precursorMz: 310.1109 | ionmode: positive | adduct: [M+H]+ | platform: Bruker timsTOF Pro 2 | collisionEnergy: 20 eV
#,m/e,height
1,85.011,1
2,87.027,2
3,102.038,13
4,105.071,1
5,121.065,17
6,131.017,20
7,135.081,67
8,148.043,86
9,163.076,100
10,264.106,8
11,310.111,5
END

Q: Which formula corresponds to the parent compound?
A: C15H19NO4S
Q: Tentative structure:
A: C1CSCC1(NC(=O)CCc1cccc(OC)c1)C(=O)O
